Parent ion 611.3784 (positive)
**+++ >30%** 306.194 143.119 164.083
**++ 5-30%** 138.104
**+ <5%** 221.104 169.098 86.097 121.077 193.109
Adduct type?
[2M+H]+
Formula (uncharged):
C15H23N5O2
Deduce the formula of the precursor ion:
C30H47N10O4+
Canonical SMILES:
O=C(NCC(=O)N1CCCCC1)NC1CCc2[nH]cnc2C1
Instrument:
Bruker timsTOF Pro 2
Energy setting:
20/40/60 eV combined
Collision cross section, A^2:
240.2
